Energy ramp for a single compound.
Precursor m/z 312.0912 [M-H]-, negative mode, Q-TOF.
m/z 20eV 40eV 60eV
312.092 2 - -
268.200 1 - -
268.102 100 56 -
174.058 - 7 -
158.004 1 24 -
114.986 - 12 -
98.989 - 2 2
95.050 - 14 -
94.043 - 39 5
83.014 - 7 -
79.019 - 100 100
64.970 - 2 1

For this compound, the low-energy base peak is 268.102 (C13H18NO3S-) and the high-energy base peak is 79.019 (C5H3O-).
{"formula": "C14H19NO5S", "smiles": "Cc1oc(C)c(S(=O)(=O)N2CC3CCCC3C2)c1C(=O)O"}
